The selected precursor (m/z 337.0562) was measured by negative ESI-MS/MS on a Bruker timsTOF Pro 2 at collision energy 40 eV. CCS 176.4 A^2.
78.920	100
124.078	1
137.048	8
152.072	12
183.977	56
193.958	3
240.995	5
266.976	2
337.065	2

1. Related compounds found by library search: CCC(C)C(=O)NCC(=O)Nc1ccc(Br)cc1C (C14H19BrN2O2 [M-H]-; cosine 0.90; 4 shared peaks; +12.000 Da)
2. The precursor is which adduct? [M-H]-
3. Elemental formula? C15H19BrN2O2
4. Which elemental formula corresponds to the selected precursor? C15H18BrN2O2-
5. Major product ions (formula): 183.977 C7H7BrN-; 152.072 C8H10NO2-; 137.048 C7H7NO2-; 78.920 Br-
6. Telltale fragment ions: 78.920 = bromide
7. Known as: N-{[(4-bromo-2-methylphenyl)carbamoyl]methyl}-2,2-dimethylbut-3-enamide
8. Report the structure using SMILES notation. C=CC(C)(C)C(=O)NCC(=O)Nc1ccc(Br)cc1C
